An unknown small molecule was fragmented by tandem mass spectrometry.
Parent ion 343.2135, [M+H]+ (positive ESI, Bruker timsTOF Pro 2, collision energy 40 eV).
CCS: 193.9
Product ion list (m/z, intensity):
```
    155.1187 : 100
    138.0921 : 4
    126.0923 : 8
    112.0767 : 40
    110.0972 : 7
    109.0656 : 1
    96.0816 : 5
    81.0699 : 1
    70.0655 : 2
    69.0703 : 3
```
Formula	C19H26N4O2
Smiles	CC(C)c1ccc(-c2noc(CN3CCC(CC(N)=O)CC3)n2)cc1
